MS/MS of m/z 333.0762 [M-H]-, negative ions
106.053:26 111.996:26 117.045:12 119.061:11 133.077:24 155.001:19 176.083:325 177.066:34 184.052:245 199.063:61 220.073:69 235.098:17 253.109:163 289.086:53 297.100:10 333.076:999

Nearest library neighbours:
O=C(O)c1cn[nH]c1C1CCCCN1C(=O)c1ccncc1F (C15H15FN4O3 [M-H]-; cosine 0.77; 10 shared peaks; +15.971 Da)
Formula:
C15H15ClN4O3
Which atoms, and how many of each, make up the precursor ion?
C15H14ClN4O3-
What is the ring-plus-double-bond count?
10
Notes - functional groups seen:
carboxylic acid; amide; pyridine; piperidine; pyrazole; aryl chloride
SMILES:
O=C(O)c1cn[nH]c1C1CCCCN1C(=O)c1ccncc1Cl
Which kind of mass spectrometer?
Bruker timsTOF Pro 2
CE:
20/40/60 eV combined
Collision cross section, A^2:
179.8
